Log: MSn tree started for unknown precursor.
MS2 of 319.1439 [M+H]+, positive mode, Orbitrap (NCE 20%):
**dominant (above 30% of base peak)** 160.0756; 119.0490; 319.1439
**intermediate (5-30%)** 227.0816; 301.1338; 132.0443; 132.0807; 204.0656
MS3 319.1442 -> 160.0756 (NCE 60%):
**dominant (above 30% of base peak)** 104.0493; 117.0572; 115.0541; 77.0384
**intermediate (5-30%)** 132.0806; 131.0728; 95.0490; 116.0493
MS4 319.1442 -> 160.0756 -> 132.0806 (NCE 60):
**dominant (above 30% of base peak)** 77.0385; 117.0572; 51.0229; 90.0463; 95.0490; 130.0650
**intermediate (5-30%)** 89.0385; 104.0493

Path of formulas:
C20H19N2O2+ -(C10H9NO)-> C10H10NO+ -(CO)-> C9H10N+
formula	C20H18N2O2
smiles	Cc1ccc(-c2cc(C(=O)N3CCCc4ccccc43)no2)cc1
name	1-{[5-(4-methylphenyl)-3-isoxazolyl]carbonyl}-1,2,3,4-tetrahydroquinoline
